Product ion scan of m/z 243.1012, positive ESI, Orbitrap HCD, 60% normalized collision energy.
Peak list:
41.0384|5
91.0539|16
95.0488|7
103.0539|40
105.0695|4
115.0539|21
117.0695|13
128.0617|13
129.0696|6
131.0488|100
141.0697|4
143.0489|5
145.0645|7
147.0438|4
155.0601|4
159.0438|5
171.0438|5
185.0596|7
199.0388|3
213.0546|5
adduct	[M+H-H2O]+
formula	C15H16O4
name	Micromarin F
smiles	c12oc(=O)ccc1ccc(OC)c2CC=C(C)CO
reported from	Micromelum minutum
